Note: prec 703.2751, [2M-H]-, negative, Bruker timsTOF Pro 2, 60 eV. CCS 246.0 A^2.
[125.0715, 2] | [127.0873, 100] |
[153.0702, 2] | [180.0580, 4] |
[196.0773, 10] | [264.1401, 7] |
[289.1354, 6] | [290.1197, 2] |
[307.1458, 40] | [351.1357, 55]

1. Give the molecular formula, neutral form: C20H20N2O4
2. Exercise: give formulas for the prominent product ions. 351.1357 C20H19N2O4-; 307.1458 C19H19N2O2-; 289.1354 C19H17N2O-; 264.1401 C18H18NO-; 196.0773 C13H10NO-; 127.0873 C6H11N2O-
3. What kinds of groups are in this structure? carboxylic acid; amide; benzene ring; piperidine
4. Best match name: 2'-(4-carbamoylpiperidine-1-carbonyl)-[1,1'-biphenyl]-2-carboxylic acid
5. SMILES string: NC(=O)C1CCN(C(=O)c2ccccc2-c2ccccc2C(=O)O)CC1
